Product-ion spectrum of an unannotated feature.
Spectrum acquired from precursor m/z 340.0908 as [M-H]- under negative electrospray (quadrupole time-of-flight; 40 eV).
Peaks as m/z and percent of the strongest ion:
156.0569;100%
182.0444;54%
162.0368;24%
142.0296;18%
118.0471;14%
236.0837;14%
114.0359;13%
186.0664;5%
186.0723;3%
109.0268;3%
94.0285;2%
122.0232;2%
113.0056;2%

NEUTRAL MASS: 341.0987
FRAGMENTS: 182.0444 C6H7F3NO2-; 162.0368 C6H6F2NO2-; 156.0569 C9H6N3-; 142.0296 C9H4NO-; 118.0471 C5H6F2N-
FORMULA: C15H14F3N3O3
GROUPS: carboxylic acid, amide, pyridine, pyrrolidine, imidazole, trifluoromethyl
SMILES: O=C(O)C1CN(C(=O)Cc2cn3ccccc3n2)CC1C(F)(F)F
NAME: (3S,4S)-1-(2-{imidazo[1,2-a]pyridin-2-yl}acetyl)-4-(trifluoromethyl)pyrrolidine-3-carboxylic acid
